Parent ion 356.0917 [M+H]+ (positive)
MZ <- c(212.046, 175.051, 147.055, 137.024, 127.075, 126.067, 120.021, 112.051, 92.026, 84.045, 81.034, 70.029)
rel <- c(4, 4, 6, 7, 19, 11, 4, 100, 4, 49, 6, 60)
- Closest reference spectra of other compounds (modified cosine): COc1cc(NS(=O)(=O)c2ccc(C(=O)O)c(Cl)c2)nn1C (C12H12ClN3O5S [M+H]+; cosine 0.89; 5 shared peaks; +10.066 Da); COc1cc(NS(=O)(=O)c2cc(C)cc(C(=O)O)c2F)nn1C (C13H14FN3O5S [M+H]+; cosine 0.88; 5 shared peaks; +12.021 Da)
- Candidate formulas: C14H17N3O6S (+1.7 ppm), C14H18Cl2F3N3 (+4.0 ppm), C12H12ClF2N9 (-7.9 ppm); 114 CHNOPSFCl formulas within 10 ppm
- Elemental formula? C14H17N3O6S
- In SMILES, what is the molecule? c1cc(S(=O)(=O)Nc2cc(OC)n(C)n2)cc(C(=O)O)c1OCC
- What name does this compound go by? 2-ethoxy-5-[(5-methoxy-1-methyl-1H-pyrazol-3-yl)sulfamoyl]benzoic acid
- Which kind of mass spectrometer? Bruker timsTOF Pro 2
- Which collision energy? 60 eV
- Collision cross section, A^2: 180.2
